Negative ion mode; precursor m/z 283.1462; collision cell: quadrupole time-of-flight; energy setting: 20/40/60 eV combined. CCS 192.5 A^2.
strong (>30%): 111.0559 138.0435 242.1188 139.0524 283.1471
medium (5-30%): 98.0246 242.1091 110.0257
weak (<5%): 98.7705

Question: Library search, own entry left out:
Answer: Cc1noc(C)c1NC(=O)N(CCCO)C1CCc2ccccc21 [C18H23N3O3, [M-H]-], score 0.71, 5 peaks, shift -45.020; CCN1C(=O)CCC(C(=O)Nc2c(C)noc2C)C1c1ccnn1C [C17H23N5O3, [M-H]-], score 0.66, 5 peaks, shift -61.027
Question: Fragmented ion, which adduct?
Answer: [M-H]-
Question: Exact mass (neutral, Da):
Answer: 284.1525
Question: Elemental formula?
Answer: C17H20N2O2
Question: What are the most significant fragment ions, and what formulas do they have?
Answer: 242.1188 C15H16NO2-, 242.1091 C14H14N2O2-, 139.0524 C6H7N2O2-, 138.0435 C6H6N2O2-, 111.0559 C5H7N2O-
Question: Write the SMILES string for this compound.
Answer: Cc1noc(C)c1NC(=O)CC1CCCc2ccccc21
